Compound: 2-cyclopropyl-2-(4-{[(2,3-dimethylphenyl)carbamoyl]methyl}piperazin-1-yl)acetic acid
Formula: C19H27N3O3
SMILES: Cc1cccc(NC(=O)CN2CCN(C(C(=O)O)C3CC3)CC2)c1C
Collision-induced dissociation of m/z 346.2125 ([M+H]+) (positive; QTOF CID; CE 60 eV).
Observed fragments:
strong (>30%): 98.0844
medium (5-30%): 82.0654 83.0609 97.0765 134.0972
weak (<5%): 123.0925
